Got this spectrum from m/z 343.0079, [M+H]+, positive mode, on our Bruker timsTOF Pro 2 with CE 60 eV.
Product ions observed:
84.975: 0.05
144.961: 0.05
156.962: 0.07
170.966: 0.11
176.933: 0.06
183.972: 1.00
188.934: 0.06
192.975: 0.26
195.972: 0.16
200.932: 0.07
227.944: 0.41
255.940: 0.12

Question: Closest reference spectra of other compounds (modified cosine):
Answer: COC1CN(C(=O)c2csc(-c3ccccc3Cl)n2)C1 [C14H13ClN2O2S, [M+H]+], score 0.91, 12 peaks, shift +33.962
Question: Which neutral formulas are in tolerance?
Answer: C14H12Cl2N2O2S (+2.8 ppm), C10H10ClF3N4S2 (+5.5 ppm), C14H5F3O7 (+5.5 ppm), C12H10N2O6S2 (+7.6 ppm), C8H17Cl2O8P (-9.3 ppm); 136 CHNOPSFCl formulas within 10 ppm
Question: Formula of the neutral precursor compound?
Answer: C14H12Cl2N2O2S
Question: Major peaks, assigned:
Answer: 255.940 C10H4Cl2NOS+, 227.944 C9H4Cl2NS+, 192.975 C9H4ClNS+
Question: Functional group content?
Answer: amide; benzene ring; morpholine; thiazole; aryl chloride
Question: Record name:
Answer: 4-[2-(2,4-dichlorophenyl)-1,3-thiazole-4-carbonyl]morpholine
Question: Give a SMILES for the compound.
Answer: O=C(c1csc(-c2ccc(Cl)cc2Cl)n1)N1CCOCC1
